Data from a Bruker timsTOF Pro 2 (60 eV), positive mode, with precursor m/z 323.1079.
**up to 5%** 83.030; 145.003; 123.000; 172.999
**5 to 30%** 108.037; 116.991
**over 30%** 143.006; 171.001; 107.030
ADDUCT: [M+H]+
NEUTRAL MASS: 322.0997
FORMULA: C15H16ClFN4O
PRECURSOR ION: C15H17ClFN4O+
FRAGMENTS: 171.001 C8H5ClFO+, 143.006 C7H5ClF+, 108.037 C7H5F+, 107.030 C7H4F+
RDBE: 9
SMILES: Cc1nc(C2CCN(C(=O)c3ccc(C)c(Cl)c3F)C2)n[nH]1
